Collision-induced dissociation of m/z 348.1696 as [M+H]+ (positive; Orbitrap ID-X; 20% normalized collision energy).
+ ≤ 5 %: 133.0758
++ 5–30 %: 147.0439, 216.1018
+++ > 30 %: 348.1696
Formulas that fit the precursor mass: C18H25ClF3N (-1.3 ppm), C21H21N3O2 (-3.0 ppm), C15H26ClN3O4 (+3.3 ppm), C13H28ClF2N3OS (+3.9 ppm), C19H20F3N3 (+4.0 ppm); 24 CHNOPSFCl formulas within 5 ppm
What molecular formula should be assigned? C21H21N3O2
Canonical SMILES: n1c(C)n(C2CCN(C(=O)c3ccc(C(C)=O)cc3)C2)c2ccccc12
